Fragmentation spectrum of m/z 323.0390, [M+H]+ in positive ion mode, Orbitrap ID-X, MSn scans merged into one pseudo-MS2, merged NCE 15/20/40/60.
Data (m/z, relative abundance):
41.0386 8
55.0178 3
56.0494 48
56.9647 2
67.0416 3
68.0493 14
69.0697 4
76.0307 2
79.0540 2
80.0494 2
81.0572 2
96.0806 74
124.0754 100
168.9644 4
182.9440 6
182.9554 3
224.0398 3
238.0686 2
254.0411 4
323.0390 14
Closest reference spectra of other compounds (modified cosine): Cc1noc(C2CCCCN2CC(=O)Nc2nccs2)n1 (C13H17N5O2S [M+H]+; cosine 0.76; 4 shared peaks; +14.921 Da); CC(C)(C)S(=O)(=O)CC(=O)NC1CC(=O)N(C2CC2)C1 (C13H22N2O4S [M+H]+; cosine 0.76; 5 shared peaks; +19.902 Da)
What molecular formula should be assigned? C14H15BrN2O2
What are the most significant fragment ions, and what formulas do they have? 124.0754 C7H10NO+; 96.0806 C6H10N+; 56.0494 C3H6N+
Annotated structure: O=C(NC1CC(=O)N(C2CC2)C1)c1ccc(Br)cc1
